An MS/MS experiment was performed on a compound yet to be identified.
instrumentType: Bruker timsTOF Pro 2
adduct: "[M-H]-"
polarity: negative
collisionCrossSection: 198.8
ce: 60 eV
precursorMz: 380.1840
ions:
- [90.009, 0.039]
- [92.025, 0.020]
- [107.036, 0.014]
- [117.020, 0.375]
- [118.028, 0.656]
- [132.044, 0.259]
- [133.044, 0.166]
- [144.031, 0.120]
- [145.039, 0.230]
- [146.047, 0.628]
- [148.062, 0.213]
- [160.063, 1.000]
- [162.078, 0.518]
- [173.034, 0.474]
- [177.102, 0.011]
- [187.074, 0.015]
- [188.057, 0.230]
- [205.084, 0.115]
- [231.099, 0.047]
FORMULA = C19H23N7O2
GROUPS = amide; methoxy; aniline nitrogen; benzene ring; pyrrolidine; imidazole; pyrimidine
SMILES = COc1ccccc1N1CCC(NC(=O)CN(C)c2ncnc3nc[nH]c23)C1
NAME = N-[1-(2-methoxyphenyl)pyrrolidin-3-yl]-2-[methyl(7H-purin-6-yl)amino]acetamide
